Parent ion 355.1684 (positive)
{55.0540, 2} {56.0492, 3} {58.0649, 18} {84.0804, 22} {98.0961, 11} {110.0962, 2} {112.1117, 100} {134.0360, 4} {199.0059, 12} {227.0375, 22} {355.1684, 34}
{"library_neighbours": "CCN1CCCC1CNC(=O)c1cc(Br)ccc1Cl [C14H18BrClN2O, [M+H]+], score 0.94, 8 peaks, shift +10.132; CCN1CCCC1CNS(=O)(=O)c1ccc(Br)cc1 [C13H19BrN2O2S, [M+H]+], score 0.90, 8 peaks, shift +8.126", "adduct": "[M+H]+", "neutral_mass": "354.1613", "formula": "C17H26N2O4S", "precursor_ion": "C17H27N2O4S+", "fragments": "227.0375 C10H11O4S+; 112.1117 C7H14N+; 84.0804 C5H10N+", "rdbe": "6", "class": "Benzene and substituted derivatives / Benzenesulfonyl compounds", "smiles": "CCN1CCCC1CNC(=O)c1cc(S(=O)(=O)CC)ccc1OC", "name": "Sultopride", "instrument": "Orbitrap ID-X", "collision_energy": "merged NCE 20/45/60"}
